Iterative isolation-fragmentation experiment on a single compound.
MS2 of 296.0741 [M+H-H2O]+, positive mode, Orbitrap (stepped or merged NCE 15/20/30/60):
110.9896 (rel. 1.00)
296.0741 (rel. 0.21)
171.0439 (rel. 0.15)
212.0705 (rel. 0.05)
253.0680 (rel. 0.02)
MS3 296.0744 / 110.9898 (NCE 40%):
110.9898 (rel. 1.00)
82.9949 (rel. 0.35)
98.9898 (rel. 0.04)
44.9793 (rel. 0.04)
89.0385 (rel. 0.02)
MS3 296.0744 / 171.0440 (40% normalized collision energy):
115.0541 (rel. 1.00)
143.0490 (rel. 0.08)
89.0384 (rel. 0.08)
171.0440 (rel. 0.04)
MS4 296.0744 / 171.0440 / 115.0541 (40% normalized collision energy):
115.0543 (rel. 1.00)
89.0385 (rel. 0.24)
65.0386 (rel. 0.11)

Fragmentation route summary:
C17H14NO2S+, minus C12H11NO gives C5H3OS+
C17H14NO2S+, minus C6H7NS gives C11H7O2+, minus C2O2 gives C9H7+
1. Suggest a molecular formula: C17H15NO3S
2. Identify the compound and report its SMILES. O=C(NCC(O)c1ccc(-c2ccco2)cc1)c1cccs1
